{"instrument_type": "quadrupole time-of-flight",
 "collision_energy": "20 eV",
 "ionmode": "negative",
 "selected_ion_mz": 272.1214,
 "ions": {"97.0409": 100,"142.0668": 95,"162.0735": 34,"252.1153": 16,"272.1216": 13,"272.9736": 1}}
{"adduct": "[M-H]-", "candidate_formulas": "C12H17F2N3O2 (-0.8 ppm), C13H21FNO2P (-2.6 ppm), C8H13F2N9 (+9.1 ppm), C10H19N5O2S (+10.0 ppm); 16 CHNOPSFCl formulas within 10 ppm", "formula": "C12H17F2N3O2", "rdbe": "5", "name": "4,4-difluoro-N-[2-(3-methyl-1,2,4-oxadiazol-5-yl)ethyl]cyclohexane-1-carboxamide", "smiles": "Cc1noc(CCNC(=O)C2CCC(F)(F)CC2)n1"}
